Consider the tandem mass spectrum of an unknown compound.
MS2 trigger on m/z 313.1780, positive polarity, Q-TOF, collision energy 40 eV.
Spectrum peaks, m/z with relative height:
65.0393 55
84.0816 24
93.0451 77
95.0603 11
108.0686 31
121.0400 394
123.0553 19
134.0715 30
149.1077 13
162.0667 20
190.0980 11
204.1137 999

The [M+H]+ assignment implies a neutral mass of 313.1780 - 1.0073 = 312.1707 Da.
31 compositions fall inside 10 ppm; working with C16H20N6O (+2.8 ppm; RDBE 10).
With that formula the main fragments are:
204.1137 C11H14N3O+, loss of C5H7N3
121.0400 C6H5N2O+, loss of C10H16N4
108.0686 C6H8N2+, loss of C10H13N4O
93.0451 C5H5N2+, loss of C11H16N4O
65.0393 C5H5+, loss of C11H16N6O
Q: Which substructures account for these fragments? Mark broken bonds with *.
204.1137 *CC1CCCN1C(=O)c1ccnnc1C
121.0400 *C(=O)c1ccnnc1C
93.0451 *c1ccnnc1C
This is 4-[(2S)-2-[(4-cyclopropyl-1H-1,2,3-triazol-1-yl)methyl]pyrrolidine-1-carbonyl]-3-methylpyridazine (C16H20N6O): Cc1nnccc1C(=O)N1CCCC1Cn1cc(C2CC2)nn1
